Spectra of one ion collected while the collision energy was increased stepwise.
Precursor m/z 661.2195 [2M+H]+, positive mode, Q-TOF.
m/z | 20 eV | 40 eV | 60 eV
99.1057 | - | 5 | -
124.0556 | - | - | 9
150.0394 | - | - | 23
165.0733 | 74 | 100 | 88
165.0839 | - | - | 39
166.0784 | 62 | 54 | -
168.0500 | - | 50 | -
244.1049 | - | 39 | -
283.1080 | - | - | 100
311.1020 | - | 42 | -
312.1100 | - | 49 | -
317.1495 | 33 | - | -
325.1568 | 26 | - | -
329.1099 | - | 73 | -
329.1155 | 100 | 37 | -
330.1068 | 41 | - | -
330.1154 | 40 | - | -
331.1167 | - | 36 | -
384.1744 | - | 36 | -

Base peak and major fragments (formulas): 165.0733 C10H13S+. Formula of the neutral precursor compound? C14H22N2O3S2. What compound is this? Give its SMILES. CCS(=O)(=O)NCC(=O)NCc1cc2c(s1)CCCCC2.
